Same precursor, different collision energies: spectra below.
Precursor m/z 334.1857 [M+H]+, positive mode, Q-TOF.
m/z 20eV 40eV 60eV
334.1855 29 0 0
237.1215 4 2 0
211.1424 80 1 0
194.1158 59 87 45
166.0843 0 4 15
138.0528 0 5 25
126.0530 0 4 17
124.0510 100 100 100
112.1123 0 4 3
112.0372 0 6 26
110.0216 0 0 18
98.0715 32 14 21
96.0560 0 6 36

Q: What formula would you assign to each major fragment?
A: 211.1424 C9H18F3N2+, 194.1158 C9H15F3N+, 166.0843 C7H11F3N+, 138.0528 C5H7F3N+, 126.0530 C4H7F3N+, 124.0510 C5H6N3O+, 112.0372 C3H5F3N+, 110.0216 C3H3F3N+
Q: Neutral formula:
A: C14H22F3N5O
Q: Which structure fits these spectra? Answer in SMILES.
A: Cn1ccc(NC(=O)NCCC2CCN(CC(F)(F)F)CC2)n1
